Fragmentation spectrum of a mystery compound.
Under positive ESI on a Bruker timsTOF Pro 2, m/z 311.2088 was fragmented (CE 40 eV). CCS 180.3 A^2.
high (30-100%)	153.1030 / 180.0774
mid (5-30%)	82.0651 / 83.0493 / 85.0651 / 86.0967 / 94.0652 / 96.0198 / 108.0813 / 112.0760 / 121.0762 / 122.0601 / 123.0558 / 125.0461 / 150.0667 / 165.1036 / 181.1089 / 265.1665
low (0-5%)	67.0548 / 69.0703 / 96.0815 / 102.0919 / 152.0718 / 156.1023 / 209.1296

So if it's [M+H]+, the molecule itself is 311.2088 - 1.0073 = 310.2015 Da.
Got 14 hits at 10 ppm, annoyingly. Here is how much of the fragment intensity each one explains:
C15H26N4O3 +3.3 ppm, 91%
C10H27ClN8O +6.1 ppm, 22%
C9H27N8O2P +6.7 ppm, 30%
C10H24F2N8O -8.4 ppm, 26%
C20H26N2O -9.6 ppm, 58%
The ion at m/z 180.0774 discriminates the candidates: C15H26N4O3 gives C8H10N3O2+, while C20H26N2O offers no subformula.
The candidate C15H26N4O3 wins on explained fragment intensity; error +3.3 ppm, RDBE 5.
Peak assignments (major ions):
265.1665 C13H21N4O2+, loss of ethanol (C2H6O)
181.1089 C8H13N4O+, loss of C7H14O2
180.0774 C8H10N3O2+, loss of C7H17NO
123.0558 C6H7N2O+, loss of C9H20N2O2
96.0198 C3H2N3O+, loss of C12H25NO2
94.0652 C6H8N+, loss of C9H19N3O3
86.0967 C5H12N+, loss of C10H15N3O3
85.0651 C5H9O+, loss of C10H18N4O2
82.0651 C5H8N+, loss of C10H19N3O3
Fragment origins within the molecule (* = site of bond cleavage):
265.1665 *CC(NC(=O)c1cn(C2CCOCC2)nn1)C(C)C
181.1089 *CC(NC(=O)c1cn(*)nn1)C(C)C
180.0774 *C(=O)c1cn(C2CCOCC2)nn1
96.0198 *C(=O)c1cn(*)nn1
Formula C15H26N4O3 - structure C1(n2cc(C(=O)NC(COCC)C(C)C)nn2)CCOCC1.
